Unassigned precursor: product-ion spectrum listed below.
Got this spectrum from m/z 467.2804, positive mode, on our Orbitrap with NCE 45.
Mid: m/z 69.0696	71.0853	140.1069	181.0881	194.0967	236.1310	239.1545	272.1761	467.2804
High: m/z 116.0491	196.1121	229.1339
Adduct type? [M+H]+
Write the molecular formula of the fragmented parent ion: C30H35N4O+
Deduce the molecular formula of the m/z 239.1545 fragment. C16H19N2+
Formula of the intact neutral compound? C30H34N4O
Count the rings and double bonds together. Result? 16
Which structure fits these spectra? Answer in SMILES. N#Cc1ccc(CNC(=O)CCCCCN2CCN(c3ccccc3-c3ccccc3)CC2)cc1
